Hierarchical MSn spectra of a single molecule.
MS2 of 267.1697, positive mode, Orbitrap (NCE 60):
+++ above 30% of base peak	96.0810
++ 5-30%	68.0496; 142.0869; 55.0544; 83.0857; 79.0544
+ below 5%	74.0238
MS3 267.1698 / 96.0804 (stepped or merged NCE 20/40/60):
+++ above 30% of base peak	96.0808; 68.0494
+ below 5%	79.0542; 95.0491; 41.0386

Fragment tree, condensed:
C14H23N2O3+, minus C8H13NO3 gives C6H10N+
Question: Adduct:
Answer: [M+H]+
Question: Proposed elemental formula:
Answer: C14H22N2O3
Question: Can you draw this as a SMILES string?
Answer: O=C(O)C1C2CCC(C2)N1C(=O)NC1CCCCC1
